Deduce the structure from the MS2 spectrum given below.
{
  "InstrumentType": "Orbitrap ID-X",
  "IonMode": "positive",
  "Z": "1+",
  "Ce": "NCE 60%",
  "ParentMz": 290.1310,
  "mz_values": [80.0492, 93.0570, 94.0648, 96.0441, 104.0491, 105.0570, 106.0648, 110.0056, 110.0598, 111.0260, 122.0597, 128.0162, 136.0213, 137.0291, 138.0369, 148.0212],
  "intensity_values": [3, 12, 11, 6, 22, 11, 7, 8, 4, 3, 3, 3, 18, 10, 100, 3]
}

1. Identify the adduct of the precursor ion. [M+H]+
2. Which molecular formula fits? C15H19N3OS
3. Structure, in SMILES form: CCSc1cccnc1C(=O)N1CCC(C)(C#N)CC1
